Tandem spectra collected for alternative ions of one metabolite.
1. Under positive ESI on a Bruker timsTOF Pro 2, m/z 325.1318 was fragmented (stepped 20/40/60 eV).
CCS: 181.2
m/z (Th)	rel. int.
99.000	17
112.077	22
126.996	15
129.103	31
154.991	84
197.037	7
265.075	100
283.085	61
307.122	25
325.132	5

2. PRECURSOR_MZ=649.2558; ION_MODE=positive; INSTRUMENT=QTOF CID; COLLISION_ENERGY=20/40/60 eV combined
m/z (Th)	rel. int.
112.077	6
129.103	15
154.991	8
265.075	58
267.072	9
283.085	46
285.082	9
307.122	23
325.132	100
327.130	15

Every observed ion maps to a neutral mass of 324.1245 from 325.1318 as [M+H]+, 324.1243 from 649.2558 as [2M+H]+.
Formula	C16H21ClN2O3
Fragments	from the [2M+H]+ precursor, 325.132 C16H22ClN2O3+, 283.085 C13H16ClN2O3+, 265.075 C13H14ClN2O2+, 154.991 C7H4ClO2+, 129.103 C6H13N2O+
Name	5-chloro-N-{[(2R)-6-oxopiperidin-2-yl]methyl}-2-(propan-2-yloxy)benzamide
Smiles	CC(C)Oc1ccc(Cl)cc1C(=O)NCC1CCCC(=O)N1
